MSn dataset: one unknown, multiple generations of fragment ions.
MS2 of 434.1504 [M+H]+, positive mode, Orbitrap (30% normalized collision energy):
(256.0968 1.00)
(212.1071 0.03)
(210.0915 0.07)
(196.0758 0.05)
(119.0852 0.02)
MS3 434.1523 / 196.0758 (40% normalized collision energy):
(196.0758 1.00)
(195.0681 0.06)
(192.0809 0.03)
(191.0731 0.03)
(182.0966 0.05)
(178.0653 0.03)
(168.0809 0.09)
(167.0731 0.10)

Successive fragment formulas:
C26H25ClNO3+, minus C13H15ClO2 gives C13H10NO+
{"formula": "C26H24ClNO3", "smiles": "CC(Oc1ccc2ncc(C=CC(=O)O)c(C3CC3)c2c1)c1c(Cl)cccc1C1CC1"}
